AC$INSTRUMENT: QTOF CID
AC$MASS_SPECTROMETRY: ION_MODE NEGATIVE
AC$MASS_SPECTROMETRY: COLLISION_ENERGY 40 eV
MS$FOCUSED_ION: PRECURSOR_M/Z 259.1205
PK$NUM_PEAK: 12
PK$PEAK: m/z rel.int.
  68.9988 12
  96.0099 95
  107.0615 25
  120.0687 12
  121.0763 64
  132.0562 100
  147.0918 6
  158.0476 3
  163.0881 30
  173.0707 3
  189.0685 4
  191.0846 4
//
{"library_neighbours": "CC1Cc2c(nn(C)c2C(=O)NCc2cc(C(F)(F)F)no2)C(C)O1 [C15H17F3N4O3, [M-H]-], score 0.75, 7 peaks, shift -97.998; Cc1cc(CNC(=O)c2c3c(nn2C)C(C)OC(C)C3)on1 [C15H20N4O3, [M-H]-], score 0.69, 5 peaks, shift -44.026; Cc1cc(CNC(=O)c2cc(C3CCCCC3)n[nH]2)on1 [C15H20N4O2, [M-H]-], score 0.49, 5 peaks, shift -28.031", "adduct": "[M-H]-", "candidate_formulas": "C13H16N4O2 (+1.7 ppm), C12H21ClN2O2 (-5.3 ppm), C12H20O6 (+6.9 ppm); 11 CHNOPSFCl formulas within 10 ppm", "formula": "C13H16N4O2", "fragments": "163.0881 C9H11N2O-, 132.0562 C7H6N3-, 121.0763 C7H9N2-", "smiles": "Cc1cc(CNC(=O)c2cc(C3CC3)n(C)n2)on1"}
